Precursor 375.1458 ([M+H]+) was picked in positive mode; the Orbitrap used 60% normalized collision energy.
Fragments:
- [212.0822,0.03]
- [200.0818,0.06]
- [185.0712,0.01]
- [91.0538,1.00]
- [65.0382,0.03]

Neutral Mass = 374.1379
Candidate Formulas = C21H18N4O3 (+1.7 ppm), C19H23N2O4P (-2.7 ppm), C11H16F2N10O3 (+2.8 ppm); 53 CHNOPSFCl formulas within 5 ppm
Formula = C21H18N4O3
Precursor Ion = C21H19N4O3+
Fragments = 91.0538 C7H7+
Rdbe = 15
Smiles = Cc1ccccc1-n1ncc2c(=O)n(CC(=O)OCc3ccccc3)cnc21
